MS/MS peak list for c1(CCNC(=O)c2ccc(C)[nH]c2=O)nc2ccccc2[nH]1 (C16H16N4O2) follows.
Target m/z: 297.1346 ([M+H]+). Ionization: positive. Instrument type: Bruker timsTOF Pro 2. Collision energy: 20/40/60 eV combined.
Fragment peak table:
92.0505 ... 8% C6H6N+; 108.0453 ... 2% C6H6NO+; 133.0769 ... 5% C8H9N2+; 136.0403 ... 17% C7H6NO2+
145.0772 ... 100% C9H9N2+; 153.0666 ... 2% C7H9N2O2+; 162.1036 ... 5% C9H12N3+; 297.1350 ... 37% C16H17N4O2+
